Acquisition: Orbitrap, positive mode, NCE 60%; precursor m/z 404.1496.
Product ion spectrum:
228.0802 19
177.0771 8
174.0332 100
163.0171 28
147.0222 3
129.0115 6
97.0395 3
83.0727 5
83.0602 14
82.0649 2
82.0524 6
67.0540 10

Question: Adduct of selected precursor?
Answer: [M+H]+
Question: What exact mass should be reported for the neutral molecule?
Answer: 403.1427
Question: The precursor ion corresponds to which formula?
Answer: C17H22N7O3S+
Question: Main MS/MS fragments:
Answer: 228.0802 C9H14N3O2S+, 174.0332 C5H8N3O2S+, 83.0602 C4H7N2+
Question: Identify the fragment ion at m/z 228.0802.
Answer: C9H14N3O2S+
Question: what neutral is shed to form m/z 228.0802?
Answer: C8H8N4O
Question: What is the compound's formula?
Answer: C17H21N7O3S
Question: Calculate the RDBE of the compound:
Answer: 11
Question: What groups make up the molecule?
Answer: sulfonamide, piperidine, imidazole, pyrazole, pyrimidine
Question: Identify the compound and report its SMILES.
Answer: Cn1cc(-c2cnc(OC3CCN(S(=O)(=O)c4nccn4C)CC3)nc2)cn1
